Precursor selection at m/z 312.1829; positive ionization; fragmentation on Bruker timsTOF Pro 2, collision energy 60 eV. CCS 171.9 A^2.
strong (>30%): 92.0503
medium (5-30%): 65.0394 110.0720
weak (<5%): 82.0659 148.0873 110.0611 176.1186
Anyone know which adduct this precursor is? [M+H]+. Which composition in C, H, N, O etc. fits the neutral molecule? C17H21N5O. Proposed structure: Cc1cccc(C(=O)N2CCC(c3nnc4n3CCC4)CC2)n1.
